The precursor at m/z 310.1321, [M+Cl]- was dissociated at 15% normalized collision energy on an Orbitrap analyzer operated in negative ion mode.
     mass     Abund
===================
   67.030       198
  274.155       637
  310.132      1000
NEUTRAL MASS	275.1634
FORMULA	C15H21N3O2
FRAGMENTS	274.155 C15H20N3O2-, 67.030 C3H3N2-
RDBE	7
SMILES	Cc1ncccc1C(=O)NCC(=O)NC1CCCCC1
